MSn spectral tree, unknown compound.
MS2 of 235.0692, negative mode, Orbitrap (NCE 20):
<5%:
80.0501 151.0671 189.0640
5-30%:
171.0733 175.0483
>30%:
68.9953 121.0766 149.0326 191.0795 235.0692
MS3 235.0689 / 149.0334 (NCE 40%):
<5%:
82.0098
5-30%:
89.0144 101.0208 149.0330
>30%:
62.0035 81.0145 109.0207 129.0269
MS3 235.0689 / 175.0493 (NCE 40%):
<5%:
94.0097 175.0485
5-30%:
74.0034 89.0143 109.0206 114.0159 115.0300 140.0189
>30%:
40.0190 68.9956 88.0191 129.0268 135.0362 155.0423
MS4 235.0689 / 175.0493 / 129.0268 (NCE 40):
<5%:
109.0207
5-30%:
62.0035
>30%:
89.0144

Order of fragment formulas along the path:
C9H10F3N2O2-, minus C4H6O2 gives C5H4F3N2-
C9H10F3N2O2-, minus C2H4O2 gives C7H6F3N2-, minus C2H3F gives C5H3F2N2-
Adduct	[M-H]-
Formula	C9H11F3N2O2
Smiles	FC(F)(F)c1nn(C(C)(C)C(=O)O)cc1C
